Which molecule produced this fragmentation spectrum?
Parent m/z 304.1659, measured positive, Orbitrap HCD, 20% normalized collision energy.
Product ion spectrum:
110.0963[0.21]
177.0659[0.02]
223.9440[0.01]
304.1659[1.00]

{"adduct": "[M+H]+", "neutral_mass": "303.1583", "formula": "C16H21N3O3", "rdbe": "8", "groups": "amide, tertiary amine, nitro, benzene ring, piperidine", "smiles": "CN(C(=O)Cc1ccc([N+](=O)[O-])cc1)C1CN2CCC1CC2"}
